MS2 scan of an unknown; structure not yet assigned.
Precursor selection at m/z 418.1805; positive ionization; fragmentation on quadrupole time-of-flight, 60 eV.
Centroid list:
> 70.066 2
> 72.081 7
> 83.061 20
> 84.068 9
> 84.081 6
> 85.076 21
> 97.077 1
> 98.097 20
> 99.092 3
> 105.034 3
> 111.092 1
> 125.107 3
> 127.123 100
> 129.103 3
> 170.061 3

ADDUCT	[M+H]+
PRECURSOR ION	C21H28N3O4S+
FORMULA	C21H27N3O4S
GROUPS	amide, alcohol, tertiary amine, sulfonamide, benzene ring, piperazine
SMILES	CCC(CO)N1CCN(S(=O)(=O)c2cccc(C(=O)Nc3ccccc3)c2)CC1
